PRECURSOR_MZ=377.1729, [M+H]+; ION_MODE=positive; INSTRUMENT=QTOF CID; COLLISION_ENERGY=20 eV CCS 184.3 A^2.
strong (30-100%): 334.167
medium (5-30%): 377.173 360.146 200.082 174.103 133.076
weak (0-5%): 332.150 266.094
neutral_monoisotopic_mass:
376.1648
Elemental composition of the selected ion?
C20H21N6O2+
Peak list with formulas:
360.146 C20H18N5O2+; 334.167 C19H20N5O+; 200.082 C11H10N3O+; 174.103 C10H12N3+; 133.076 C8H9N2+
Neutral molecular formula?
C20H20N6O2
What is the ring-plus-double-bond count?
14
Which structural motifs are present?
amide, urea, benzene ring, pyridine, pyrazole
Predicted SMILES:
CCc1c(C(=O)Nc2ccc3c(c2)N(C(N)=O)CC3)cnn1-c1ccccn1
